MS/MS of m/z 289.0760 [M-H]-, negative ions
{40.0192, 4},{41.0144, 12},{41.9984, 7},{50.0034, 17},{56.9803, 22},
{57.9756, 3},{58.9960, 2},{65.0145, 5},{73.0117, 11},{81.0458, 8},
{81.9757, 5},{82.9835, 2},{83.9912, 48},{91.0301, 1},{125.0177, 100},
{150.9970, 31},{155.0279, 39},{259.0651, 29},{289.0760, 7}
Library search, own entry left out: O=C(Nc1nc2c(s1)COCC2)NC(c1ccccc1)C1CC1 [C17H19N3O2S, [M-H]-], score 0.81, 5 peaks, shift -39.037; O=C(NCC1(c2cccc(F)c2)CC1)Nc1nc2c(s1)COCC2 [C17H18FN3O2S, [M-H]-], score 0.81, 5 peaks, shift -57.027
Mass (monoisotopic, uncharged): 290.0837
What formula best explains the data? C13H14N4O2S
What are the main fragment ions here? 259.0651 C12H11N4OS-; 155.0279 C6H7N2OS-; 150.9970 C6H3N2OS-; 125.0177 C5H5N2S-; 83.9912 C3H2NS-
Which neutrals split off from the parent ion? CH2O (formaldehyde) to 259.0651
Enter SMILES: O=C(NCc1cccnc1)Nc1nc2c(s1)COCC2
Which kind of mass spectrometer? Orbitrap ID-X, MSn scans merged into one pseudo-MS2
Energy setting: stepped or merged NCE 20/30/40/60
